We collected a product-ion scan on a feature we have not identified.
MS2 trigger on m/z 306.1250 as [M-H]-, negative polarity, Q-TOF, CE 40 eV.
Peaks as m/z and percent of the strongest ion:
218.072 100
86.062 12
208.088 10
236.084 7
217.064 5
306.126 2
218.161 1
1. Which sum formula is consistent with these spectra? C18H17N3O2
2. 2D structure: CC(C)C(=O)Nc1ccccc1-c1nc2ccccc2[nH]c1=O
